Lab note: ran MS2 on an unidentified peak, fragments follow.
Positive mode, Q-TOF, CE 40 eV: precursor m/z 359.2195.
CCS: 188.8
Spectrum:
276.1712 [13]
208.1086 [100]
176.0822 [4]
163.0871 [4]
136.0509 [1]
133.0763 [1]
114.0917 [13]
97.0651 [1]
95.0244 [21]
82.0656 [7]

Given [M+H]+, one obtains M = 359.2195 - 1.0073 = 358.2122 Da.
41 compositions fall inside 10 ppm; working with C18H26N6O2 (+1.4 ppm; RDBE 9).
Here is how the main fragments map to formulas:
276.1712 C15H22N3O2+, loss of C3H5N3
208.1086 C10H14N3O2+, loss of C8H13N3
176.0822 C9H10N3O+, loss of C9H17N3O
163.0871 C9H11N2O+, loss of C9H16N4O
114.0917 C6H12NO+, loss of C12H15N5O
95.0244 C4H3N2O+, loss of C14H24N4O
82.0656 C5H8N+, loss of C13H19N5O2
Fragment-to-structure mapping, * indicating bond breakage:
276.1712 *CC1CC(OC)CN1C(=O)c1ccnn1C1CCCC1
176.0822 *N(*)C(=O)c1ccnn1C1CCCC1
163.0871 *C(=O)c1ccnn1C1CCCC1
114.0917 *CC1CC(OC)CN1*
These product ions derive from COC1CC(Cn2ccc(N)n2)N(C(=O)c2ccnn2C2CCCC2)C1, molecular formula C18H26N6O2.
WARNING: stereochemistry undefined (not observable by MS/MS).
